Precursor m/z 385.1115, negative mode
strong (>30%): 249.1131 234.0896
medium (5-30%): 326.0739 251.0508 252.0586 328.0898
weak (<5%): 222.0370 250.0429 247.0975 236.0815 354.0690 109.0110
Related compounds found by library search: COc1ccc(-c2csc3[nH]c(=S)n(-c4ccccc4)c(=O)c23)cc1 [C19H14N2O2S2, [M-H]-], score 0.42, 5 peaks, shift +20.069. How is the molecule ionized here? [M-H]-. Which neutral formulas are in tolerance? C16H23ClN4O3S (+2.2 ppm), C18H20F2O7 (+2.8 ppm), C22H18N4OS (-3.5 ppm), C15H25Cl2F5O (-3.8 ppm), C23H24Cl2O (-4.3 ppm); 74 CHNOPSFCl formulas within 5 ppm. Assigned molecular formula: C22H18N4OS. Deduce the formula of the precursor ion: C22H17N4OS-. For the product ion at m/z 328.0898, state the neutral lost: C2H3NO. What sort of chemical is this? Thioethers / Aryl thioethers. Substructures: amide; benzene ring; pyridine; pyrazole. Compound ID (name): Axitinib. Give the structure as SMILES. CNC(=O)c1ccccc1Sc1ccc2c(C=Cc3ccccn3)n[nH]c2c1. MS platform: Orbitrap ID-X. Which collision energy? NCE 45%.
